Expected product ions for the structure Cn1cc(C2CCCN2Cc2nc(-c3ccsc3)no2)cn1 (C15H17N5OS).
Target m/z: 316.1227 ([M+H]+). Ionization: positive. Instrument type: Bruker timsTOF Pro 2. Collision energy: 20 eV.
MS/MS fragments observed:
164.1188 100 C9H14N3+
135.0922 18 C8H11N2+
95.0608 17 C5H7N2+
234.0701 8 C11H12N3OS+
316.1239 3 C15H18N5OS+
Ion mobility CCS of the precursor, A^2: 175.2
